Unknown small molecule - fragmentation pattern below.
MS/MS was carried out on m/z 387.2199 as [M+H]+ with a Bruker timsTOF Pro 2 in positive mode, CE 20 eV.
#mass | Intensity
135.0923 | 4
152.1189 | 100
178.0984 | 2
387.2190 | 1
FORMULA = C21H27FN4O2
SMILES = O=C(NCC1(c2ccc(F)cc2)CCOCC1)N1CCCCC1c1cc[nH]n1
